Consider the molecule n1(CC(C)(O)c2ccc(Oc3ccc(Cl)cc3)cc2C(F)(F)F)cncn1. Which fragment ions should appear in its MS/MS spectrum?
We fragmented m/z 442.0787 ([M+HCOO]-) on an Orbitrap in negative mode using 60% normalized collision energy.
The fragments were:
44.9978	100
82.0296	2
82.0406	5
124.0512	8
